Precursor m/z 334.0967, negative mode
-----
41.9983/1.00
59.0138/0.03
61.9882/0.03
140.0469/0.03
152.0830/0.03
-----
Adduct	[M-H]-
Neutral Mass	335.1037
Candidate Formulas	C16H18ClN3O3 (+0.9 ppm), C10H21F3N3O2PS (-1.3 ppm), C11H21ClF3N3OS (-1.8 ppm), C13H22Cl2F3NO (+2.8 ppm), C14H17N5O3S (-3.7 ppm); 34 CHNOPSFCl formulas within 5 ppm
Formula	C16H18ClN3O3
Groups	carboxylic acid; amide; benzene ring; pyrazole; aryl chloride
Smiles	Cc1nn(C)c(C)c1C(=O)NC(CC(=O)O)c1cccc(Cl)c1
Instrument	Orbitrap ID-X
Collision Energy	60% (normalized)
